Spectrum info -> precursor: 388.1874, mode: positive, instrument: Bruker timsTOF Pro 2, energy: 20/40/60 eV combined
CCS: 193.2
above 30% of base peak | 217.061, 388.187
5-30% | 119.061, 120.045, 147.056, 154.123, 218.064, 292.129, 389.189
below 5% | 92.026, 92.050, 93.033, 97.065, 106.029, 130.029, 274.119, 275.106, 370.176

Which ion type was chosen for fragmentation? [M+H]+. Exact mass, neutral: 387.1794. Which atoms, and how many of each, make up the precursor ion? C20H26N3O5+. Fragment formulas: 292.129 C14H18N3O4+, 217.061 C11H9N2O3+, 154.123 C9H16NO+, 147.056 C8H7N2O+, 120.045 C7H6NO+. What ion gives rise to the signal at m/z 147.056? C8H7N2O+. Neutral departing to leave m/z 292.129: C6H8O. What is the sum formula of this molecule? C20H25N3O5. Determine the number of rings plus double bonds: 10. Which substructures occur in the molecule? amide, benzene ring, morpholine. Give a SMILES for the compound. Cc1nc(COc2cccc(C(=O)N3CC(C)OC4(CCOCC4)C3)c2)no1. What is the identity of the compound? 2-methyl-4-{3-[(5-methyl-1,2,4-oxadiazol-3-yl)methoxy]benzoyl}-1,9-dioxa-4-azaspiro[5.5]undecane.
